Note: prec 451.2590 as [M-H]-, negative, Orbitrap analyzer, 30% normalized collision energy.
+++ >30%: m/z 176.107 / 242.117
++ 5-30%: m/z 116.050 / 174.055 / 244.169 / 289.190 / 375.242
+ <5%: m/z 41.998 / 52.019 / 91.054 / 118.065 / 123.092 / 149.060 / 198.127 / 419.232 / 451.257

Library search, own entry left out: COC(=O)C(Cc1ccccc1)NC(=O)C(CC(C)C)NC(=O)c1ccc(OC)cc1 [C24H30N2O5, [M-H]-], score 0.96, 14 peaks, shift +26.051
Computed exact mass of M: 452.2675
State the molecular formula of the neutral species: C27H36N2O4
Which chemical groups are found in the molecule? ester, amide, methoxy, benzene ring
Molecular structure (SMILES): O=C(OC)C(Cc1ccccc1)NC(=O)C(CC(C)C)NC(=O)c1ccc(C(C)(C)C)cc1
